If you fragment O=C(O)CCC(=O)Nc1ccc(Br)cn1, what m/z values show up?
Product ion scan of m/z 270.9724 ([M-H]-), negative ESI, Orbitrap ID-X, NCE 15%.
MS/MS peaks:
99.0088 100 C4H3O3-
170.9565 47 C5H4BrN2-
270.9719 7 C9H8BrN2O3-
